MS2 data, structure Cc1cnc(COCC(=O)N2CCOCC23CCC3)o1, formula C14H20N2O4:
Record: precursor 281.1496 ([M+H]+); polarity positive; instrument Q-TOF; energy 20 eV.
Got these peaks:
96.0450/100
98.0607/4
102.0557/9
126.0557/2
154.0507/55
186.1134/30
197.0929/20
281.1506/30
